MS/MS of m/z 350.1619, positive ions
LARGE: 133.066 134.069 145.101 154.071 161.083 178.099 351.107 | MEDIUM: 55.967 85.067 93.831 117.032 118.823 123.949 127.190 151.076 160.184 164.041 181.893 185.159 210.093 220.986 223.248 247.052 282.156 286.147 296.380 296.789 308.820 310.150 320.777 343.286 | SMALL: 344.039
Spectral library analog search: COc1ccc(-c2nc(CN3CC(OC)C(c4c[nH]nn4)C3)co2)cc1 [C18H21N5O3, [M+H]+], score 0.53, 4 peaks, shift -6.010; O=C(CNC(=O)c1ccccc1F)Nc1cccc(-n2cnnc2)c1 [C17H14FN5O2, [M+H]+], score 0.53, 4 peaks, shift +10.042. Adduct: [M+H]+. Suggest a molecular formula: C19H19N5O2. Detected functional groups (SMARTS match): amide; benzene ring; pyridine; pyrazole. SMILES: Cc1cc(C)cc(C(=O)NCC(=O)Nc2cccnc2-n2cccn2)c1. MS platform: Bruker timsTOF Pro 2. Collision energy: 20/40/60 eV combined. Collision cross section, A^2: 258.8.
